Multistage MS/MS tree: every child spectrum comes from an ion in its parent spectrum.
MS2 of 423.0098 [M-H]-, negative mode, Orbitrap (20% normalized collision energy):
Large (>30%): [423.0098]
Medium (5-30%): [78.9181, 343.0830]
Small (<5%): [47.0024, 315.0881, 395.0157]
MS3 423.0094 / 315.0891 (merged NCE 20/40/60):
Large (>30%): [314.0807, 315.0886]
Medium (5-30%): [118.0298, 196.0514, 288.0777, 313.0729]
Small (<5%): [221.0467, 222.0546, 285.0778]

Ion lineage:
C19H12BrN4O3-, minus CHBrO gives C18H11N4O2-
Q: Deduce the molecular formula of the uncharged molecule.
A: C19H13BrN4O3
Q: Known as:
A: 3-{3-[(2H-1,3-BENZODIOXOL-5-YL)AMINO]-6-BROMOIMIDAZO[1,2-A]PYRAZIN-2-YL}PHENOL
Q: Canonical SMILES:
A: N(c1ccc2c(c1)OCO2)c1c(-c2cccc(O)c2)nc2cnc(Br)cn12
